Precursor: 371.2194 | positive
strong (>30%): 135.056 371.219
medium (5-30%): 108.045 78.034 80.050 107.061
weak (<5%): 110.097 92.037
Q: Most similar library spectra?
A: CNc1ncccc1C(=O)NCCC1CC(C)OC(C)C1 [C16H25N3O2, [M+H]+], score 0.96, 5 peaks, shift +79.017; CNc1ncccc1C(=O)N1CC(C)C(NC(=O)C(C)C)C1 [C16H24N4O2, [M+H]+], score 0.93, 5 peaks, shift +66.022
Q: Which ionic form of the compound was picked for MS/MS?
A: [M+H]+
Q: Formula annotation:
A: C19H26N6O2
Q: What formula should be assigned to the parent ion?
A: C19H27N6O2+
Q: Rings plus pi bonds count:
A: 10
Q: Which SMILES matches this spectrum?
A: CNc1ncccc1C(=O)N1CCC(C2CC2)C1c1n[nH]c(=O)n1C(C)C
Q: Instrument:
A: Bruker timsTOF Pro 2
Q: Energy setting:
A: stepped 20/40/60 eV
Q: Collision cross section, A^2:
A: 191.0
